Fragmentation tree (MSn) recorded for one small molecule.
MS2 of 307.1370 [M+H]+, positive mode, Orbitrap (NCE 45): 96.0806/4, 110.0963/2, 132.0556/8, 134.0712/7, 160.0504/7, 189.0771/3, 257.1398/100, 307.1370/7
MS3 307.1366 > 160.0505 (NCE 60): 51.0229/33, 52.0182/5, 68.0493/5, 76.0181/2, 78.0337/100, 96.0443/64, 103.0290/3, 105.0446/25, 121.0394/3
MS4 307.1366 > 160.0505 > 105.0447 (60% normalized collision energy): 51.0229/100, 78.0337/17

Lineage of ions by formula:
C15H17F2N4O+ -(C7H11F2N)-> C8H6N3O+ -(C2HNO)-> C6H5N2+
- what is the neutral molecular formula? C15H16F2N4O
- Annotation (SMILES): FC1(F)CC12CCN(C(=O)Cn1ncc3ncccc31)CC2
